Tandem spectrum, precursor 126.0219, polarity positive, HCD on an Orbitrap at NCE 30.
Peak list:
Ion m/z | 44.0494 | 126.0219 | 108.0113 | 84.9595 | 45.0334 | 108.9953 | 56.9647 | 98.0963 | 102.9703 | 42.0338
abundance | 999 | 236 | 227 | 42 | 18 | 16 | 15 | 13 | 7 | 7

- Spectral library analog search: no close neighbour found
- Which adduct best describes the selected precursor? [M+H]+
- Formula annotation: C2H7NO3S
- Losses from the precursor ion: H2O (water) to 108.0113
- What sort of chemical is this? Organosulfonic acids and derivatives
- Common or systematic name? taurine
- Best-matching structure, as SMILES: NCCS(=O)(=O)O
